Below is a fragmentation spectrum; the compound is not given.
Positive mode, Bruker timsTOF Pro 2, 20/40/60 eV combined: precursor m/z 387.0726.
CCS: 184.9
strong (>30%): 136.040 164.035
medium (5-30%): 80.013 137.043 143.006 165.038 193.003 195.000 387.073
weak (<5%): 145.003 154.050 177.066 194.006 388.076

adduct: [M+H]+
neutral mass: 386.0645
precursor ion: C17H15ClF3N2O3+
fragments: 193.003 C8H5ClF3+; 164.035 C8H6NO3+; 136.040 C7H6NO2+; 80.013 C4H2NO+
formula: C17H14ClF3N2O3
rdbe: 10
groups: amide, benzene ring, pyridine, trifluoromethyl, aryl chloride
smiles: CN(C(=O)c1ccc2c(n1)OCCO2)C(c1ccc(Cl)cc1)C(F)(F)F
